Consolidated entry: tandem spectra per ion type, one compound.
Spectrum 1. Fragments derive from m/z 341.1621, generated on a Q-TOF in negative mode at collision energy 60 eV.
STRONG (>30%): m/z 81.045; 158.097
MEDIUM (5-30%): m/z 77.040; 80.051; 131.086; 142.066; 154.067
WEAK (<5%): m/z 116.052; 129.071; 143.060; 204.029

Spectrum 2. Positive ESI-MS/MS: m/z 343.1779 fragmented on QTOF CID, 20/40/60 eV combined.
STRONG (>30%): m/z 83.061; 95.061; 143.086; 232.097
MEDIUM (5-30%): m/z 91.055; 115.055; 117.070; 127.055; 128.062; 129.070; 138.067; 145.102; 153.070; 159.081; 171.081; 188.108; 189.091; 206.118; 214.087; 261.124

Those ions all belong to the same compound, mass 342.1694 from 341.1621 as [M-H]-; 342.1706 from 343.1779 as [M+H]+.
Formula	C18H22N4O3
Fragments	from the [M+H]+ precursor, 232.097 C13H14NO3+; 171.081 C12H11O+; 143.086 C11H11+; 95.061 C5H7N2+; 83.061 C4H7N2+
Smiles	Cn1cc(CNC(=O)N2CCC(c3ccccc3C(=O)O)CC2)cn1
